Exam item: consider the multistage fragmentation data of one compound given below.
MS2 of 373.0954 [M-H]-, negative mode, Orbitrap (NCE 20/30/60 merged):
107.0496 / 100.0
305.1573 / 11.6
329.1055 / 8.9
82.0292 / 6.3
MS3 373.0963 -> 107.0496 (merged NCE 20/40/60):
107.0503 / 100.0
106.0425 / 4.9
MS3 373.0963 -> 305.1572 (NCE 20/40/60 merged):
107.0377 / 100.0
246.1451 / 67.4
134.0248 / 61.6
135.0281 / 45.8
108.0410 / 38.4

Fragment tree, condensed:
C19H18ClN2O4- -(C12H11ClN2O3)-> C7H7O-
Formula: C19H19ClN2O4
Smiles: Cc1ccccc1OCC(=O)NCC1CN(c2cccc(Cl)c2)C(=O)O1
